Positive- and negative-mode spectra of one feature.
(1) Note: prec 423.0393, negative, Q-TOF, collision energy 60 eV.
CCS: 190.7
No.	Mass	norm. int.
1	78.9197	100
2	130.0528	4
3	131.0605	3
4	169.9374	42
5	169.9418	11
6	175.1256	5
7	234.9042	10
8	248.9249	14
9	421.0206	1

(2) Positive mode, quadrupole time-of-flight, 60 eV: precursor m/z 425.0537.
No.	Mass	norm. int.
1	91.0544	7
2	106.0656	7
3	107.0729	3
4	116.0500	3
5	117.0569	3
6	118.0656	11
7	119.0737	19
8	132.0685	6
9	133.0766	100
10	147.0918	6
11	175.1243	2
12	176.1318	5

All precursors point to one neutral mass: 424.0466 from 423.0393 as [M-H]-, 424.0464 from 425.0537 as [M+H]+.
Question: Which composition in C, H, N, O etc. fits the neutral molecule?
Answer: C18H21BrN2O3S
Question: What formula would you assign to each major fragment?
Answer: from the [M-H]- precursor, 248.9249 C7H6BrO3S-; 175.1256 C11H15N2-; 169.9374 C6H3BrO-; 131.0605 C8H7N2-; 78.9197 Br-
Question: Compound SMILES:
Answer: CCCN1Cc2cccc(NS(=O)(=O)c3cc(Br)cc(OC)c3)c2C1
Question: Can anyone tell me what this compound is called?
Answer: 3-bromo-5-methoxy-N-(2-propyl-2,3-dihydro-1H-isoindol-4-yl)benzene-1-sulfonamide
